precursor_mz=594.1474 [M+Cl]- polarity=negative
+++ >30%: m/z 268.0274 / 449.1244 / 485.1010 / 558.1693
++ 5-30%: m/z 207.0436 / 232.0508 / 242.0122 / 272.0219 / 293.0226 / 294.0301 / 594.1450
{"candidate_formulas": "C30H27ClFN5O3 (-1.2 ppm), C33H34ClNOS2 (+1.7 ppm), C26H28F2N5O5P (-2.9 ppm), C18H39ClFN3O9S2 (-3.6 ppm); 274 CHNOPSFCl formulas within 5 ppm", "formula": "C30H27ClFN5O3", "groups": "secondary amine, aniline nitrogen, benzene ring, morpholine, pyrimidine, aryl fluoride, aryl chloride", "smiles": "c1(Cl)cc(Nc2ncnc3ccc(C(C#CC)=NOCC4COCCN4)cc23)ccc1OCc1cccc(F)c1", "name": "Epertinib", "instrument": "Orbitrap ID-X, MSn scans merged into one pseudo-MS2", "collision_energy": "stepped or merged NCE 15/20/40/60"}
